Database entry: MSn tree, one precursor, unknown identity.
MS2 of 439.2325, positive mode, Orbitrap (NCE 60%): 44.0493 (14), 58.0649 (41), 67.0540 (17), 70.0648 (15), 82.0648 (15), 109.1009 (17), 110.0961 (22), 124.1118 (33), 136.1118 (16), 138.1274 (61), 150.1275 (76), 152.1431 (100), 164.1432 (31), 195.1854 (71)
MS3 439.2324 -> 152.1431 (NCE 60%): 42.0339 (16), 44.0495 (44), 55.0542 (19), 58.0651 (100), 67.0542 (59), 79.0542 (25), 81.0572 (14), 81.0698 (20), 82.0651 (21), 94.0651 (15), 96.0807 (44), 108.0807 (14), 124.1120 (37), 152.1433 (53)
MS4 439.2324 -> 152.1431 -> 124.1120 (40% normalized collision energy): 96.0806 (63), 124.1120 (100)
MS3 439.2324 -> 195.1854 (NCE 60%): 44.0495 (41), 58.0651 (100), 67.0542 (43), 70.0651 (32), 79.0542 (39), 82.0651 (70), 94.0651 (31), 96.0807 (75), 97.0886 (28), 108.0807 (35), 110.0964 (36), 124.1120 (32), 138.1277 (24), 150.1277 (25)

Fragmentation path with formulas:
C22H30F3N4O2+ -(C12H12F3N3O2)-> C10H18N+ -(C2H4)-> C8H14N+
C22H30F3N4O2+ -(C10H7F3N2O2)-> C12H23N2+
Adduct: [M+H]+
Formula: C22H29F3N4O2
Smiles: CC(C(=O)N1CC(=O)Nc2cc(C(F)(F)F)ccc21)N1CCCC2(CCN(C)CC2)C1
